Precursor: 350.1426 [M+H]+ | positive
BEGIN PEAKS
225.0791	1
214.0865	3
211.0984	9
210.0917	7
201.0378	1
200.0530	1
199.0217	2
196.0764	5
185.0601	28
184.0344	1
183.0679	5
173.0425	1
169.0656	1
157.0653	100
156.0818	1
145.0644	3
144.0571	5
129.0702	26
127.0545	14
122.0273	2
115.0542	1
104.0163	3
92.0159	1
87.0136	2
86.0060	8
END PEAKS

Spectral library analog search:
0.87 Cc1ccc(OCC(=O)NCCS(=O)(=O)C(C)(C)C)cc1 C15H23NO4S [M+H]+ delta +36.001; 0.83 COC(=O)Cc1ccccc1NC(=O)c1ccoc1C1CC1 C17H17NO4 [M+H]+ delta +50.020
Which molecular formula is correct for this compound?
C18H23NO4S
What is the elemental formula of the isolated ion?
C18H24NO4S+
Any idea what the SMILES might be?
CC(C)(C)S(=O)(=O)CCNC(=O)COc1ccc2ccccc2c1
Instrument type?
Bruker timsTOF Pro 2
CE:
40 eV
CCS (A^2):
186.5
